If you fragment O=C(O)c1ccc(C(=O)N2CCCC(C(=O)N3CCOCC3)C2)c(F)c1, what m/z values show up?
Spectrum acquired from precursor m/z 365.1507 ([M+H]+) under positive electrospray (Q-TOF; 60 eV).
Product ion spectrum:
<mz_array>167.0146 83.0301 139.0194 111.0247</mz_array>
<intensity_array>1.00 0.19 0.13 0.02</intensity_array>
<assignment>"C8H4FO3+" "" "C7H4FO2+" "C6H4FO+"</assignment>
Collision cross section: 185.5
